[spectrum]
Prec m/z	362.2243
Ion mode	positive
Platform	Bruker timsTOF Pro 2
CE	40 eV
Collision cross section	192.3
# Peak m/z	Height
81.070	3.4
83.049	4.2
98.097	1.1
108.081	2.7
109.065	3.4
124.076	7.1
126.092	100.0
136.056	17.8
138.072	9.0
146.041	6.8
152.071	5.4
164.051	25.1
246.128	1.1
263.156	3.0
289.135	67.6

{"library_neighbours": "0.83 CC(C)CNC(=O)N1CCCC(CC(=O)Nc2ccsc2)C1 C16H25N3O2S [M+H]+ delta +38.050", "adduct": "[M+H]+", "candidate_formulas": "C13H28FN9S (-0.6 ppm), C20H28FN3O2 (+1.3 ppm), C12H29F2N5O5 (+9.3 ppm), C25H28FN (-9.8 ppm), C19H36ClNOS (-9.9 ppm); 30 CHNOPSFCl formulas within 10 ppm", "formula": "C20H28FN3O2", "rdbe": "8", "groups": "amide, urea, benzene ring, piperidine, aryl fluoride", "smiles": "CC(C)CNC(=O)N1CCCC(CC(=O)N2CCc3cc(F)ccc32)C1"}
